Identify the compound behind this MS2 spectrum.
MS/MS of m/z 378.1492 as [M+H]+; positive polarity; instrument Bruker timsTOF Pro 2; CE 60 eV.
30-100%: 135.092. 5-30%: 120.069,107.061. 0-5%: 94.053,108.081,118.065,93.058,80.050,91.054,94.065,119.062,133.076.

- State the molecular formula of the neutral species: C18H23N3O4S
- Identify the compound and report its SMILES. CN(Cc1cn2c(n1)CCCC2)S(=O)(=O)c1ccc2c(c1)OCCCO2
